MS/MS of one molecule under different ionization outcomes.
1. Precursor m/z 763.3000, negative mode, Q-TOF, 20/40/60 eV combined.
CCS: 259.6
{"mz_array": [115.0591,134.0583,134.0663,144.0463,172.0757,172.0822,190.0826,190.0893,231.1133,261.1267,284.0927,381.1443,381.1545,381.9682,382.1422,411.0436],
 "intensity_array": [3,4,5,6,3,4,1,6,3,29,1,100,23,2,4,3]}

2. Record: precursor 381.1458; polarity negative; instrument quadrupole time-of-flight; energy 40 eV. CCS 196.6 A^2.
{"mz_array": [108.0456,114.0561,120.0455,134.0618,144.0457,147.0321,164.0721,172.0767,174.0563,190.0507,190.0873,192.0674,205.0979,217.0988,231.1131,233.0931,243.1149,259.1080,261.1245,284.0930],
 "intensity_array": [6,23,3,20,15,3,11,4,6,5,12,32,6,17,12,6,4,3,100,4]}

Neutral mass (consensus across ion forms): 382.1536 from 763.3000 as [2M-H]-; 382.1531 from 381.1458 as [M-H]-
1. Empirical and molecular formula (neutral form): C21H22N2O5
2. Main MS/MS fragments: from the [2M-H]- precursor, 381.1443 C21H21N2O5-; 231.1133 C13H15N2O2-; 190.0893 C11H12NO2-; 172.0757 C11H10NO-; 144.0463 C9H6NO-
3. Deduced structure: O=C(Nc1ccc2c(c1)OCCCO2)C1CCCN1C(=O)c1ccccc1O
4. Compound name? N-(3,4-dihydro-2H-1,5-benzodioxepin-7-yl)-1-(2-hydroxybenzoyl)pyrrolidine-2-carboxamide
